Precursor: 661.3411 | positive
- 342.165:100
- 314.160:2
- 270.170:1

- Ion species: [2M+Na]+
- Theoretical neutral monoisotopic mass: 319.1757
- Chemical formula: C14H21N7O2
- Write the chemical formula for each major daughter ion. 342.165 C14H21N7NaO2+
- Groups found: ester, methoxy, tertiary amine, piperidine
- Common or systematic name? methyl 1-{1-[(1-ethyl-1H-1,2,4-triazol-5-yl)methyl]piperidin-3-yl}-1H-1,2,3-triazole-4-carboxylate
- Give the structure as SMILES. CCn1ncnc1CN1CCCC(n2cc(C(=O)OC)nn2)C1
- Which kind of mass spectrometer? Bruker timsTOF Pro 2
- Energy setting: 20 eV
- Collision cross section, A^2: 238.2
